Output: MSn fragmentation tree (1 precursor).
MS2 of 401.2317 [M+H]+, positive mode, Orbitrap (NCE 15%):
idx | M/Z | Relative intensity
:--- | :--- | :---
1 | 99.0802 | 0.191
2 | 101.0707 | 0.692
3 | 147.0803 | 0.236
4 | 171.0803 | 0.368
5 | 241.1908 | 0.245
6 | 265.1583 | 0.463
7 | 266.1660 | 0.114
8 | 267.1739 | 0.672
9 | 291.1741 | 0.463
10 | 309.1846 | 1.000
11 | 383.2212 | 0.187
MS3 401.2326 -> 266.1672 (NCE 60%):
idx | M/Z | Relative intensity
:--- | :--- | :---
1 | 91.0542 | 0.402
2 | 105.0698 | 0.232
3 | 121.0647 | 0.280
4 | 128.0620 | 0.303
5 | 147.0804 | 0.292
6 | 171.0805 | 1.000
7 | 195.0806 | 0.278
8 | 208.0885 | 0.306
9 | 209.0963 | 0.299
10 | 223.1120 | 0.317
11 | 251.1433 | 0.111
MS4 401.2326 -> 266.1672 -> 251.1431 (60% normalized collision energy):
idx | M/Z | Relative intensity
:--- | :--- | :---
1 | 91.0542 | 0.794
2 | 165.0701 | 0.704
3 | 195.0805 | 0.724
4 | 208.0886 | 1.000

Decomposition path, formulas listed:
C24H33O5+ -(C5H11O4)-> C19H22O+ -(CH3)-> C18H19O+
1. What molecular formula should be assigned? C24H32O5
2. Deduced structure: CCC(=O)OC1(C(C)=O)CCC2C3CCC4=CC(=O)C=CC4(C)C3C(O)CC21C
3. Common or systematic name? deprodone propionate
